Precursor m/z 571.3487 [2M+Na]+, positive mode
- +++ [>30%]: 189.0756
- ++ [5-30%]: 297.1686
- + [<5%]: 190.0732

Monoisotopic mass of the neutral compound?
274.1794
Formula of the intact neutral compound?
C15H22N4O
Annotated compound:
1-cyclopropyl-2-(2-ethyl-5-methyl-2H-1,2,3-triazole-4-carbonyl)-2-azaspiro[3.3]heptane
Canonical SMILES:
Cc1nn(CC)nc1C(=O)N1CC2(CCC2)C1C1CC1
MS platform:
Bruker timsTOF Pro 2
Collision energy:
60 eV
Collision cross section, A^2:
247.9
